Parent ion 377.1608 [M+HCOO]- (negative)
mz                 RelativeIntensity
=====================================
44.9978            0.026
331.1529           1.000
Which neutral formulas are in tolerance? C19H24O5 (+0.7 ppm), C9H22F2N6O5 (+1.9 ppm), C9H25FN6O4S (-4.8 ppm); 23 CHNOPSFCl formulas within 5 ppm
Chemical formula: C19H24O5
Elemental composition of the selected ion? C20H25O7-
Predicted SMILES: c1c(O)cc(C)cc1Oc1cc(C)c(CC(O)C(C)(C)O)c(O)c1
Compound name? 1-[2-hydroxy-4-(3-hydroxy-5-methylphenoxy)-6-methylphenyl]-3-methylbutane-2,3-diol
MS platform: Orbitrap ID-X
Collision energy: NCE 15
